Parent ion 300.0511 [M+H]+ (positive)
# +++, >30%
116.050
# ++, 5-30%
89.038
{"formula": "C11H8F3N5S", "fragments": "116.050 C8H6N+; 89.038 C7H5+", "smiles": "N#Cc1ccc(CSc2nnnn2CC(F)(F)F)cc1", "instrument": "Bruker timsTOF Pro 2", "collision_energy": "40 eV", "ccs": "162.1"}
